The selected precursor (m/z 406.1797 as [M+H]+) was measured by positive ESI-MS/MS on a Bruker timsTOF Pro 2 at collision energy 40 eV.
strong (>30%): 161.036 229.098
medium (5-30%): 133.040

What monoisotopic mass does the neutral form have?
405.1722
Proposed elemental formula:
C20H27N3O4S
Peak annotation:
229.098 C13H13N2O2+, 161.036 C8H5N2O2+, 133.040 C7H5N2O+
Which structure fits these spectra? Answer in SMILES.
CS(=O)(=O)C1CCCN(C(=O)c2ccc3c(c2)[nH]c(=O)n3C2CCCC2)CC1
